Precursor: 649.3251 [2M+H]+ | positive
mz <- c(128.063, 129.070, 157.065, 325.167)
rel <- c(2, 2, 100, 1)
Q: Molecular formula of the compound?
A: C18H20N4O2
Q: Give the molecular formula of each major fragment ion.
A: 157.065 C11H9O+
Q: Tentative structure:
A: O=C(c1ccc2c(c1)CCC=C2)N1CCCCC1c1nc(=O)[nH][nH]1
Q: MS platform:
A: Bruker timsTOF Pro 2
Q: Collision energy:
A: 60 eV
Q: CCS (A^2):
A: 253.1
